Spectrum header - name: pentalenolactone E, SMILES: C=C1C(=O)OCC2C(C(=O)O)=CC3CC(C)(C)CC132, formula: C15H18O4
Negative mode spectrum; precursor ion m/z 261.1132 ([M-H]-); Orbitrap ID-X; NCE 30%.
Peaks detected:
147.1175/5 157.1015/6 165.0917/13 173.1331/100 189.1281/14 215.1070/4 217.1226/79 261.1120/27
